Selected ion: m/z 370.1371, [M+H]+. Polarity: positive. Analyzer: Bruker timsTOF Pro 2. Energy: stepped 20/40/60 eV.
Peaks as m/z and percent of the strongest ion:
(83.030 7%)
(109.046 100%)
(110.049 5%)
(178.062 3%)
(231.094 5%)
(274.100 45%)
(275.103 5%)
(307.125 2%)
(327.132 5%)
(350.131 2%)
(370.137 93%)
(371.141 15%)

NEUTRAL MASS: 369.1289
PRECURSOR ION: C20H18F2N3O2+
FRAGMENTS: 327.132 C19H17F2N2O+, 274.100 C14H13FN3O2+, 178.062 C8H8N3O2+
NEUTRAL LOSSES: CHNO (isocyanic acid) to 327.132
FORMULA: C20H17F2N3O2
RDBE: 13
GROUPS: lactam, urea, benzene ring, aryl fluoride
SMILES: CN1C(=O)NC(c2ccc(F)cc2)C2=C1CN(Cc1ccc(F)cc1)C2=O
